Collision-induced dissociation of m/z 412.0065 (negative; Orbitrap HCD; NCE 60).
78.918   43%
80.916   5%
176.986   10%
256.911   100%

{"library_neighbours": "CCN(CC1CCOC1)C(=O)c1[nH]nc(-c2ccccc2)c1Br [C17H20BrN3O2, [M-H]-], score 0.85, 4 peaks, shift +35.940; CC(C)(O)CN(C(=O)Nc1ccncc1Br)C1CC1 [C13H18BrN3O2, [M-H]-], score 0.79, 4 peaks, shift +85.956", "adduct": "[M-H]-", "formula": "C16H17BrClN3O3", "precursor_ion": "C16H16BrClN3O3-", "class": "Organoheterocyclic compounds > Diazanaphthalenes > Benzodiazines", "np_class": "Alkaloids > Anthranilic acid alkaloids > Quinazoline alkaloids", "smiles": "O=C(CC1NCCCC1O)Cn1cnc2cc(Br)c(Cl)cc2c1=O", "name": "Halofuginone", "reported_from": "Hydrangea febrifuga"}
